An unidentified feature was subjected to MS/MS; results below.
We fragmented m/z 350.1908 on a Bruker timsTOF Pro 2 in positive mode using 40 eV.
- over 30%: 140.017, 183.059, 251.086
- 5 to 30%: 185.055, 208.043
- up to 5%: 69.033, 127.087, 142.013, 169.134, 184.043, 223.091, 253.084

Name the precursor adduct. [M+H]+. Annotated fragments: 251.086 C12H15N2O2S+; 208.043 C10H10NO2S+; 183.059 C8H11N2OS+; 140.017 C6H6NOS+. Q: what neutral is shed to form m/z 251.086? C6H13N. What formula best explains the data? C18H27N3O2S. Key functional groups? amide, tertiary amine, thiophene. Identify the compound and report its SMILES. Cc1cc(NC(=O)C2CC2)sc1C(=O)NCCN(C(C)C)C1CC1.
